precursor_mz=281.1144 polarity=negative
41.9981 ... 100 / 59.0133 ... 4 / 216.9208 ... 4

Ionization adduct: [M-H]-. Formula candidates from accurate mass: C9H14F4N6 (+0.2 ppm), C13H18N2O5 (+0.4 ppm), C19H16F2 (-1.2 ppm), C16H23ClS (+2.8 ppm), C10H19FN2O6 (-3.7 ppm); 11 CHNOPSFCl formulas within 5 ppm. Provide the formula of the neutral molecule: C13H18N2O5. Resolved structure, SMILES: COCC(C)(CC(=O)O)NC(=O)c1ccc(=O)n(C)c1. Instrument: Orbitrap ID-X. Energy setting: NCE 60.
